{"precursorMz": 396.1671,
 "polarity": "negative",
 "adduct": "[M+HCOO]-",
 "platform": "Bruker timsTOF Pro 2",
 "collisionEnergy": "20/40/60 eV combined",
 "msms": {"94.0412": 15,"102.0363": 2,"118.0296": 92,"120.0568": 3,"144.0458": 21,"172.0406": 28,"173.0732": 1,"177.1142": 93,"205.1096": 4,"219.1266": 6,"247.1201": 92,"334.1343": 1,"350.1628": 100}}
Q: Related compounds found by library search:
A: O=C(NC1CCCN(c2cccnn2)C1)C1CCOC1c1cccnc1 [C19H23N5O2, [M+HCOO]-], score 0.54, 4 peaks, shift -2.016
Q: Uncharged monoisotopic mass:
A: 351.1695
Q: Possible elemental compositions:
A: C19H29NOS2 (-0.5 ppm), C15H26FNO7 (-1.2 ppm), C19H21N5O2 (-1.8 ppm); 39 CHNOPSFCl formulas within 10 ppm
Q: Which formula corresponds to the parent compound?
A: C19H21N5O2
Q: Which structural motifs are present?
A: amide; nitrile; benzene ring; piperidine
Q: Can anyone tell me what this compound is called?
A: 2-[(1-oxo-1-{4-[(pyridazin-3-yl)amino]piperidin-1-yl}propan-2-yl)oxy]benzonitrile
Q: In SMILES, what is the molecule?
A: CC(Oc1ccccc1C#N)C(=O)N1CCC(Nc2cccnn2)CC1
